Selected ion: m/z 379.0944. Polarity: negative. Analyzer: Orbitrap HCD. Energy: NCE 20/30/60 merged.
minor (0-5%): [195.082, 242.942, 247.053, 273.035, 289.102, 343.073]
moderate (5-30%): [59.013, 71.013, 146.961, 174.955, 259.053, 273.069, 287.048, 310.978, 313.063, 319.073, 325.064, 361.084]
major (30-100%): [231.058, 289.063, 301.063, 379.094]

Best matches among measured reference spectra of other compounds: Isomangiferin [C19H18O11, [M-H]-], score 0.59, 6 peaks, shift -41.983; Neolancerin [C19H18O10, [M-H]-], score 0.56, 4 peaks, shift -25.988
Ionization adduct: [M-H]-
Possible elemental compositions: C13H22ClN4O5P (+0.1 ppm), C11H18F2N8OS2 (+1.0 ppm), C19H21ClO6 (-2.6 ppm), C12H17F5N2O6 (+2.6 ppm), C29H13F (+4.1 ppm); 85 CHNOPSFCl formulas within 5 ppm
What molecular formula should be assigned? C19H21ClO6
Fragment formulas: 301.063 C17H14ClO3-; 289.063 C16H14ClO3-; 231.058 C14H12ClO-
Functional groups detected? phenol; alcohol; benzene ring; aryl chloride
Structure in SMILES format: OCC1OC(c2ccc(Cl)c(Cc3ccc(O)cc3)c2)C(O)C(O)C1O
